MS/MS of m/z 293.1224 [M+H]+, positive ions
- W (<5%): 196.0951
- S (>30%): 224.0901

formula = C11H15F3N4O2
precursor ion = C11H16F3N4O2+
smiles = O=C(COCC(F)(F)F)N1CCCC1Cn1ccnn1
name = 1-[(2S)-2-[(1H-1,2,3-triazol-1-yl)methyl]pyrrolidin-1-yl]-2-(2,2,2-trifluoroethoxy)ethan-1-one
instrument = Bruker timsTOF Pro 2
collision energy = 20 eV
ccs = 155.5
